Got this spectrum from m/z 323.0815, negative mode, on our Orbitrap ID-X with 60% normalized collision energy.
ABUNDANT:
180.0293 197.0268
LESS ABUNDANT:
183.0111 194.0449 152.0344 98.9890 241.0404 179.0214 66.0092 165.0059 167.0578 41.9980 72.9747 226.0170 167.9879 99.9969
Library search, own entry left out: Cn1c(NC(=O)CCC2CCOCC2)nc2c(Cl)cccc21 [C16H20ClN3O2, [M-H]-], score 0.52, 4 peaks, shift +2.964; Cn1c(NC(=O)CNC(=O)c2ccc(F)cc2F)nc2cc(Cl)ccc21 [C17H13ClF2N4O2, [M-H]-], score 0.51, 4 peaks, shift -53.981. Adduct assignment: [M-H]-. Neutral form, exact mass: 324.0892. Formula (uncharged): C13H16N4O4S. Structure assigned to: 2-(1H-1,2,3-triazol-5-ylsulfanyl)-N-(3,4,5-trimethoxyphenyl)acetamide. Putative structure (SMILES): COc1cc(NC(=O)CSc2cn[nH]n2)cc(OC)c1OC.
